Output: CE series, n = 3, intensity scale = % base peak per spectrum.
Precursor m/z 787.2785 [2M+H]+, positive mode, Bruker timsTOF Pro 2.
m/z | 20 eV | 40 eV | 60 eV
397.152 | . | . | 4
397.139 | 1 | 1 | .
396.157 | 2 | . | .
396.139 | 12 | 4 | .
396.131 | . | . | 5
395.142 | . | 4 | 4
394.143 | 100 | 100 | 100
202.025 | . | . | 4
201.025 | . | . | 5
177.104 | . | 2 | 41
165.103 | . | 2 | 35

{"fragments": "394.143 C18H24N3O5S+; 165.103 C9H13N2O+", "formula": "C18H23N3O5S", "smiles": "O=S(=O)(NCc1ccc(N2CCOCC2)nc1)c1ccc(OC)c(OC)c1"}
